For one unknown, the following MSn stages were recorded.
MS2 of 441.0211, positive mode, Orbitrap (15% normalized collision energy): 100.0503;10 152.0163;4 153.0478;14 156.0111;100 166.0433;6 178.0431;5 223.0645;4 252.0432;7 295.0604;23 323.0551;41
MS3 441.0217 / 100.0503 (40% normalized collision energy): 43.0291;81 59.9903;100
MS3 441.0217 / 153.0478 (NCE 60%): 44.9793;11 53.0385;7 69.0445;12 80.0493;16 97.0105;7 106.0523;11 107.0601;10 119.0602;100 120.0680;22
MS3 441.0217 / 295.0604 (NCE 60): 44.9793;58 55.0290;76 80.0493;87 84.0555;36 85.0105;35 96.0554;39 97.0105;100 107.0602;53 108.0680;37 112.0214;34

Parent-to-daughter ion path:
C13H13N8O4S3+, minus C3H2N2OS2 gives C10H11N6O3S+
Give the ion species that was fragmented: [M+H]+
Formula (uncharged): C13H12N8O4S3
To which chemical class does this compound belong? Beta lactams
Structure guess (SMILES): O=C(Cn1cnnn1)NC1C(=O)N2C(C(=O)O)=C(CSc3nncs3)CSC12
Can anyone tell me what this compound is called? Ceftezole
